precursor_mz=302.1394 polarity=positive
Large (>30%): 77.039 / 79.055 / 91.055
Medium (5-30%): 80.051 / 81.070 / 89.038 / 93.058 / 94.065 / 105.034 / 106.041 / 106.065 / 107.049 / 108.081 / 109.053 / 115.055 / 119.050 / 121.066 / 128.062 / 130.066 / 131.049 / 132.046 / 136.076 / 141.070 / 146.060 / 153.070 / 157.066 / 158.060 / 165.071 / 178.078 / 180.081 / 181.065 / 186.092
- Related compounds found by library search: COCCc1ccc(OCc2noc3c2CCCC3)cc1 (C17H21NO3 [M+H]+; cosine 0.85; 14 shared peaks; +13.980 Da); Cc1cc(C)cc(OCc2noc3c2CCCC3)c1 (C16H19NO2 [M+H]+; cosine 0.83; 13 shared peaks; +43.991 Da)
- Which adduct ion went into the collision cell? [M+H]+
- Candidate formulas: C17H19NO4 (+2.4 ppm), C15H16FN5O (-5.9 ppm), C10H24FN3O2S2 (+9.1 ppm), C12H17F2N5O2 (-9.7 ppm); 31 CHNOPSFCl formulas within 10 ppm
- So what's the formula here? C17H19NO4
- Any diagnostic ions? 107.049 = hydroxybenzyl; 91.055 = benzyl/tropylium; 77.039 = phenyl
- Give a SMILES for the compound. c1cc(CC(=O)OC)ccc1OCc1noc2c1CCCC2
- MS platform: Bruker timsTOF Pro 2
- Which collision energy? 60 eV
- CCS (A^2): 172.7
